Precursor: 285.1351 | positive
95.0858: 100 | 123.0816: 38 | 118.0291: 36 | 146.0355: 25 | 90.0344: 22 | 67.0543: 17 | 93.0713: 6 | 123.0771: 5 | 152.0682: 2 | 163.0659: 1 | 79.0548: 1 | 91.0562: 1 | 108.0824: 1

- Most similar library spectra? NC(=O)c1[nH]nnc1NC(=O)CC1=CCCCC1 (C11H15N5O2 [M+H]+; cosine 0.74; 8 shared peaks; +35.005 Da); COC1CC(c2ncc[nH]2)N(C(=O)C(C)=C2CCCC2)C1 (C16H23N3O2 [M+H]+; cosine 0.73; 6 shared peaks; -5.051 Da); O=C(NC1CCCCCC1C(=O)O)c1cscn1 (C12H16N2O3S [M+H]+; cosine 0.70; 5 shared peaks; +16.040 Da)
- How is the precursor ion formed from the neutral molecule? [M+H-H2O]+
- Which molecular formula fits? C15H18N4O3
- What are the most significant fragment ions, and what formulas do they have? 146.0355 C7H4N3O+, 123.0816 C8H11O+, 95.0858 C7H11+, 93.0713 C7H9+, 67.0543 C5H7+
- Best-matching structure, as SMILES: CC1(NC(=O)c2ccc3[nH]nnc3c2)CCCCC1C(=O)O
- MS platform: Bruker timsTOF Pro 2
- Collision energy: 40 eV
- CCS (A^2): 168.7
